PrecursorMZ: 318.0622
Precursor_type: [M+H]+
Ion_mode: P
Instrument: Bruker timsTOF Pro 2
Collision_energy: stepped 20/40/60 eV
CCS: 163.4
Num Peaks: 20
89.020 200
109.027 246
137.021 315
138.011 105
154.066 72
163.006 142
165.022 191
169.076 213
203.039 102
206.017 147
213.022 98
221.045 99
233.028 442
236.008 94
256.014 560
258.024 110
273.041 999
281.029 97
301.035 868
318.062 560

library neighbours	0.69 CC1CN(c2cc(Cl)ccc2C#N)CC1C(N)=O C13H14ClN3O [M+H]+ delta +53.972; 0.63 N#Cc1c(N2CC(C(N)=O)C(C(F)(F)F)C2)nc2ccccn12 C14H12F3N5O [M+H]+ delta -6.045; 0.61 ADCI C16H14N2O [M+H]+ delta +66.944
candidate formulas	C13H11ClF3N3O (+2.0 ppm), C12H11F3N3O2P (+2.6 ppm), C13H8FN5O4 (-3.5 ppm), C10H9F2N5O5 (-7.1 ppm), C10H11F4NO6 (+8.4 ppm); 66 CHNOPSFCl formulas within 10 ppm
formula	C13H11ClF3N3O
precursor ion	C13H12ClF3N3O+
neutral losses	H3N (ammonia) to 301.035, CH3NO (formamide (or NH3 + CO)) to 273.041
smiles	N#Cc1ccc(Cl)cc1N1CC(C(N)=O)C(C(F)(F)F)C1
name	(3S,4S)-1-(5-chloro-2-cyanophenyl)-4-(trifluoromethyl)pyrrolidine-3-carboxamide
